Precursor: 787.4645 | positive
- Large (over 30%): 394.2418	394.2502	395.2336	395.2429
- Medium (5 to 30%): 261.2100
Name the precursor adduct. [2M+H]+
What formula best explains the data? C21H27N7O
Structure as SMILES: CNC(=O)c1nc(C)c(C)c(N2CCC(NCc3nn(C)c4ccccc34)C2)n1
Instrument: Bruker timsTOF Pro 2
Energy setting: 20 eV
CCS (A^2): 268.2
